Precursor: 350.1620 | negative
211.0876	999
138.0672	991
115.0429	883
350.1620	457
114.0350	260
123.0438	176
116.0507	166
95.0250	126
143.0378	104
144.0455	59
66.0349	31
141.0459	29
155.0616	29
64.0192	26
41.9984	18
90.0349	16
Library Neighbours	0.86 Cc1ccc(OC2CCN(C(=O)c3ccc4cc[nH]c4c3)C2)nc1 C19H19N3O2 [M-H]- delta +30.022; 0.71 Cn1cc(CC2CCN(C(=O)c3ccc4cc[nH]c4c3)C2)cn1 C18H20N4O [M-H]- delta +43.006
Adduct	[M-H]-
Formula	C19H21N5O2
Groups	amide; benzene ring; indole; pyrrolidine
Smiles	CN(C)c1cncc(OC2CCN(C(=O)c3ccc4[nH]ccc4c3)C2)n1
Instrument	Orbitrap ID-X, MSn scans merged into one pseudo-MS2
Collision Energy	NCE 20/40/45/60 merged
